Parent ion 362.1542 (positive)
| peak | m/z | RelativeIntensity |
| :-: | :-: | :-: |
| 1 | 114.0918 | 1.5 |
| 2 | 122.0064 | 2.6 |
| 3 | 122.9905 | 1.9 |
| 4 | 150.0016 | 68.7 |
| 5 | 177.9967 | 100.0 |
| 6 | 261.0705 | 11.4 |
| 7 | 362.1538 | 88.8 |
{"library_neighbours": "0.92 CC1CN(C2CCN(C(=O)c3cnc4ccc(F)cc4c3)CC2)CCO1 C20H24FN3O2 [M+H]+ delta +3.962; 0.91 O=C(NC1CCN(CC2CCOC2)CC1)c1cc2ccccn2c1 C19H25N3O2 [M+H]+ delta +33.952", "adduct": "[M+H]+", "formula": "C18H23N3O3S", "fragments": "261.0705 C13H13N2O2S+, 177.9967 C8H4NO2S+, 150.0016 C7H4NOS+", "rdbe": "9", "smiles": "O=C(c1cnc(-c2ccco2)s1)N1CCC(N2CCCOCC2)CC1", "name": "4-{1-[2-(furan-2-yl)-1,3-thiazole-5-carbonyl]piperidin-4-yl}-1,4-oxazepane", "instrument": "Bruker timsTOF Pro 2", "collision_energy": "20/40/60 eV combined", "ccs": "184.4"}
